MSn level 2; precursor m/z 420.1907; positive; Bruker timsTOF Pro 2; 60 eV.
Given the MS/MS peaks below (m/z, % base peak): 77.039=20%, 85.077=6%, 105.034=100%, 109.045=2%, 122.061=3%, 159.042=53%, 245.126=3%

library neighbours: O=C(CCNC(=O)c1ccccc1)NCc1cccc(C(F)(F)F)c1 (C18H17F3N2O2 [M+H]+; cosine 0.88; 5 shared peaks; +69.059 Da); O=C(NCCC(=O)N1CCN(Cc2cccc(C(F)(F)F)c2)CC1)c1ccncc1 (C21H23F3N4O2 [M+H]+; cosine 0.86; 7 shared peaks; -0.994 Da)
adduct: [M+H]+
formula: C22H24F3N3O2
smiles: c1(CN2CCN(C(=O)CCNC(=O)c3ccccc3)CC2)cccc(C(F)(F)F)c1
